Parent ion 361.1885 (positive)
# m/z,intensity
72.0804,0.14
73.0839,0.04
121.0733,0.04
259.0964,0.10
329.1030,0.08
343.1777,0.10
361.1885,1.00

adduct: [M+Na]+
neutral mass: 338.1994
formula: C21H26N2O2
class: Benzene and substituted derivatives / Diphenylmethanes
smiles: Cc1cccc(C(O)(C(=O)NN2CCCCC2)c2cccc(C)c2)c1
name: 2-hydroxy-2,2-bis(3-methylphenyl)-N-(1-piperidinyl)acetamide
instrument: Orbitrap ID-X
collision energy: NCE 20/30/60 merged
